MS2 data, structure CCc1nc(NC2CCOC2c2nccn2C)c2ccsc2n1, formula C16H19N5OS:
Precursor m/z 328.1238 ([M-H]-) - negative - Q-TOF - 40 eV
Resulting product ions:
178.0453 1.00; 178.0411 0.37; 81.0459 0.16; 216.0588 0.07
